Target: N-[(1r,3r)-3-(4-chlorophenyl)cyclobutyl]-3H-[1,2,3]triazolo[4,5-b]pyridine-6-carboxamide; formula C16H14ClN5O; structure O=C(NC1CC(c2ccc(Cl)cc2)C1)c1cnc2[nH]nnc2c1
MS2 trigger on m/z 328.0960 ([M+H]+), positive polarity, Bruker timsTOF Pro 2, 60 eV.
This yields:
strong (>30%): 93.045 115.055 119.025 120.043 125.015 128.062 129.071 149.047
medium (5-30%): 80.050 91.029 108.046 118.040 119.036 133.052 137.014 161.046
